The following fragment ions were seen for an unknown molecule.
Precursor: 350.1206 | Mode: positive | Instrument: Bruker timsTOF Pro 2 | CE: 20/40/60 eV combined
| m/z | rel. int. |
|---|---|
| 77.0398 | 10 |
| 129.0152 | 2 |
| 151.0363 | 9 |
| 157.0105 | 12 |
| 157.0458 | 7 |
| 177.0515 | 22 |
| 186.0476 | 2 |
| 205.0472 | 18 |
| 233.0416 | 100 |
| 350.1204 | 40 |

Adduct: [M+H]+
Formula: C18H17F2NO4
Smiles: COCC1(O)CN(C(=O)c2cc(F)c(Oc3ccccc3)c(F)c2)C1
